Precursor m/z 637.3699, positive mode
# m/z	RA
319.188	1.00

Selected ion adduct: [2M+H]+. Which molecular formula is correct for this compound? C15H22N6O2. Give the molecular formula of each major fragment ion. 319.188 C15H23N6O2+. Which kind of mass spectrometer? Bruker timsTOF Pro 2. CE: 20 eV. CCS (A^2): 257.1.
